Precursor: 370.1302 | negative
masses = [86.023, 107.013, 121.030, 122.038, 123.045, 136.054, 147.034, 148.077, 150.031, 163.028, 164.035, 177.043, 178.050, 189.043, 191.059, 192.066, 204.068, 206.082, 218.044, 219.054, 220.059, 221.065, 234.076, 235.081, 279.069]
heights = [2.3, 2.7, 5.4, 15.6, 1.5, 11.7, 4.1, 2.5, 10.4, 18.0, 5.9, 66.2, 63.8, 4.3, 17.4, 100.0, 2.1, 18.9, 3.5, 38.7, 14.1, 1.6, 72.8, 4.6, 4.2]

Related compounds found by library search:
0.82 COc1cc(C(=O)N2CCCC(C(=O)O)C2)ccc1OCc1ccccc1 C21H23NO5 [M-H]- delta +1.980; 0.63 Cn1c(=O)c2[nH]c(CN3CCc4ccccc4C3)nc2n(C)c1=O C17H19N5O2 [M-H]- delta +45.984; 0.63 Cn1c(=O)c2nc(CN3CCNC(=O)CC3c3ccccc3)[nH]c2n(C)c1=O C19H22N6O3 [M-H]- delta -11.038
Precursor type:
[M-H]-
What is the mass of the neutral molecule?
371.1369
Possible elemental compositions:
C16H18ClN9 (+0.3 ppm), C20H21NO6 (+1.6 ppm), C16H20F3N5S (-4.5 ppm), C14H23F2NO8 (-4.6 ppm); 81 CHNOPSFCl formulas within 10 ppm
Neutral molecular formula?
C20H21NO6
Fragment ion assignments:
234.076 C12H12NO4-, 219.054 C11H9NO4-, 206.082 C11H12NO3-, 192.066 C10H10NO3-, 178.050 C9H8NO3-
Q: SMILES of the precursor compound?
COc1cc(C(=O)N2CCOC(C(=O)O)C2)ccc1OCc1ccccc1
MS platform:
Bruker timsTOF Pro 2
Which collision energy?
40 eV
CCS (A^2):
187.2
